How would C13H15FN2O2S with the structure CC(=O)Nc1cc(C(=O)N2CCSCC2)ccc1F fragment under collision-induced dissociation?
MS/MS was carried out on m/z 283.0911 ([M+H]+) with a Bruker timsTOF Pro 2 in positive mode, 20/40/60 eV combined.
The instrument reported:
180.046 100 C9H7FNO2+
110.041 29 C6H5FN+
138.036 12 C7H5FNO+
90.035 8
152.051 5 C8H7FNO+
83.030 4
283.092 4 C13H16FN2O2S+
Collision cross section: 163.1
